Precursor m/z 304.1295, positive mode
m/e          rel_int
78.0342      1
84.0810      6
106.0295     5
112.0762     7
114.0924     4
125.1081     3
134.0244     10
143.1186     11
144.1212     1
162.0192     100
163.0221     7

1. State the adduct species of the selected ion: [M+H]+
2. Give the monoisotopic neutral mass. 303.1219
3. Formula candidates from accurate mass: C15H17N3O4 (+1.0 ppm), C10H20F3N3O2S (-2.0 ppm), C15H20ClF2NO (+6.8 ppm), C14H20F2NO2P (+7.4 ppm); 37 CHNOPSFCl formulas within 10 ppm
4. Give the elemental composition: C15H17N3O4
5. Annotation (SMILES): c1cc(C(=O)N2CCCC(C(=O)NC)C2)cc2[nH]c(=O)oc12
6. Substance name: N-methyl-1-(2-oxo-2,3-dihydro-1,3-benzoxazole-5-carbonyl)piperidine-3-carboxamide
7. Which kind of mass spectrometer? Bruker timsTOF Pro 2
8. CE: 40 eV
9. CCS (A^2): 171.8
